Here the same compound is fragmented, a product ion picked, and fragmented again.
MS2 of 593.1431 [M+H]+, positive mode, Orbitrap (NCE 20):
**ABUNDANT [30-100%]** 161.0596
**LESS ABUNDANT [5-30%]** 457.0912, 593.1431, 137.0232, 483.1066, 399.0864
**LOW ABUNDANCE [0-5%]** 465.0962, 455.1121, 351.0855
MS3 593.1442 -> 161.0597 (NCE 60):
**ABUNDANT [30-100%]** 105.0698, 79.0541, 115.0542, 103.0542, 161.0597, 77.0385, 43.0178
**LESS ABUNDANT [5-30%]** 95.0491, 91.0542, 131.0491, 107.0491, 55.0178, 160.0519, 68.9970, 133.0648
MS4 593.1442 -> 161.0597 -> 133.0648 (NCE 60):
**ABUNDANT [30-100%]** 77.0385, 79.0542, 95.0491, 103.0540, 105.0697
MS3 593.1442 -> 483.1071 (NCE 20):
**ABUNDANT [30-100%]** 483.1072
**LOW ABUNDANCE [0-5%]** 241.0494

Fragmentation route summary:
C34H25O10+ -(C24H16O8)-> C10H9O2+ -(CO)-> C9H9O+
C34H25O10+ -(C6H6O2)-> C28H19O8+
1. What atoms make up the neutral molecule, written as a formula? C34H24O10
2. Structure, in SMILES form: CC12CC(c3ccc(O)cc3O1)C13OC1(c1ccc(O)cc1O)Oc1cc(-c4cc5ccc(O)cc5o4)cc(O)c1C3C2=O
3. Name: Mulberrofuran q
4. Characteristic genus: Morus
